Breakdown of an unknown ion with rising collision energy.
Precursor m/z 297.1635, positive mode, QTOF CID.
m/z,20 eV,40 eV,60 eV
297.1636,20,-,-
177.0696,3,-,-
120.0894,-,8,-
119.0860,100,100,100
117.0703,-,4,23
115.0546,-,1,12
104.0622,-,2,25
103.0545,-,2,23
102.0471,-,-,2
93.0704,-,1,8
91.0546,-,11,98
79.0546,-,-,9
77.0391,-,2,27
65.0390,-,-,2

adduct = [M+H]+
fragments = 119.0860 C9H11+, 117.0703 C9H9+, 115.0546 C9H7+, 104.0622 C8H8+, 103.0545 C8H7+, 91.0546 C7H7+, 77.0391 C6H5+
formula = C15H24N2O2S
smiles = CCNS(=O)(=O)C1CCN(Cc2cccc(C)c2C)C1
